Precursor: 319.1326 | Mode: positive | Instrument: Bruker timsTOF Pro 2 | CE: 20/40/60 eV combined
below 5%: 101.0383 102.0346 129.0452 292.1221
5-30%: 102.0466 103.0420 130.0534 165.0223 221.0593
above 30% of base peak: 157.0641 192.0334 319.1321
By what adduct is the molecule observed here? [M+H]+. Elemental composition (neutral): C16H19ClN4O. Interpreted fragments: 221.0593 C10H10ClN4+; 192.0334 C9H7ClN3+; 103.0420 C7H5N+. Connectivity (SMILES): Clc1ccc(CN2CC(C3CCOC3)C2)c(-n2cncn2)c1.
